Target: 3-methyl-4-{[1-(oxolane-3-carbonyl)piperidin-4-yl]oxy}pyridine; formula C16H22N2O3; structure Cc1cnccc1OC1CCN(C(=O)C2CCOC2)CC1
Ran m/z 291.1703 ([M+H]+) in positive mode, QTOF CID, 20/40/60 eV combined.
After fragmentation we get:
110.061; 100
84.081; 33
182.118; 27
291.171; 14
208.098; 11
99.045; 2
